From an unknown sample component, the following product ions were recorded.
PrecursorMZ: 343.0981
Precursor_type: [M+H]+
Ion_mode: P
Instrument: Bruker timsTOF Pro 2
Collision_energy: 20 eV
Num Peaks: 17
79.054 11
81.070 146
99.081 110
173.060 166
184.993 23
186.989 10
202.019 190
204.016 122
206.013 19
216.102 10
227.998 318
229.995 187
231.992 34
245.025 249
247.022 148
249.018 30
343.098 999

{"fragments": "245.025 C10H11Cl2N2O+; 227.998 C10H8Cl2NO+; 202.019 C9H10Cl2N+; 99.081 C6H11O+; 81.070 C6H9+", "formula": "C16H20Cl2N2O2", "groups": "urea; benzene ring; aryl chloride", "smiles": "O=C(NC1CCCOCC1)N1CCc2c(Cl)cc(Cl)cc2C1"}
